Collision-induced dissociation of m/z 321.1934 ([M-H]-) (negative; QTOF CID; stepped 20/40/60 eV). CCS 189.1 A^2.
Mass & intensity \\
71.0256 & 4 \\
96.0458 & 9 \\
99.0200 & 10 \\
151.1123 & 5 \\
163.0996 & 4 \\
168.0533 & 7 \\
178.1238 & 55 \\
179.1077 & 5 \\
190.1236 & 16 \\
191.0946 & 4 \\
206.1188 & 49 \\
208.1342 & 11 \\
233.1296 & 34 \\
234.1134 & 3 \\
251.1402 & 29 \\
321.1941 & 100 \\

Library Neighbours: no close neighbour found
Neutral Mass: 322.2005
Formula: C16H26N4O3
Fragments: 208.1342 C12H18NO2-; 190.1236 C12H16NO-; 178.1238 C11H16NO-
Smiles: CN(C)c1noc(CNC(=O)C2CC(O)(C3CCCCC3)C2)n1
